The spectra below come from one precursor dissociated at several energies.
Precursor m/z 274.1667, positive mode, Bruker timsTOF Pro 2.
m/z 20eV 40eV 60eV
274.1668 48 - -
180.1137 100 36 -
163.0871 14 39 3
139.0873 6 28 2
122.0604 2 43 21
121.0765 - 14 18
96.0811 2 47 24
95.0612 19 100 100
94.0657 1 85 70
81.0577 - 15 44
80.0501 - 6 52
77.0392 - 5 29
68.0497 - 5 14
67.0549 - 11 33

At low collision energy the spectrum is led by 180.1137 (C9H14N3O+); at high energy, 95.0612 (C5H7N2+) takes over.
{"adduct": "[M+H]+", "fragments": "180.1137 C9H14N3O+, 163.0871 C9H11N2O+, 121.0765 C7H9N2+, 95.0612 C5H7N2+, 80.0501 C5H6N+", "formula": "C14H19N5O", "smiles": "Cc1ncc(C(=O)NC(C)c2cn[nH]c2)c(C(C)C)n1"}
